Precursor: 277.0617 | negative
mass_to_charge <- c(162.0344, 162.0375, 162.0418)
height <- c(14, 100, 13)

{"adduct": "[M-H]-", "neutral_mass": "278.0703", "candidate_formulas": "C6H16F2N4O2S2 (+2.5 ppm), C9H16ClN4O2P (-3.5 ppm), C13H11FN2O4 (-4.7 ppm), C9H15FN4OS2 (+6.6 ppm), C8H11FN4O6 (+9.8 ppm); 43 CHNOPSFCl formulas within 10 ppm", "formula": "C13H11FN2O4", "precursor_ion": "C13H10FN2O4-", "fragments": "162.0375 C9H5FNO-", "rdbe": "9", "smiles": "O=C(O)CCNC(=O)c1cc(-c2ccc(F)cc2)on1", "instrument": "Bruker timsTOF Pro 2", "collision_energy": "20 eV", "ccs": "167.0"}
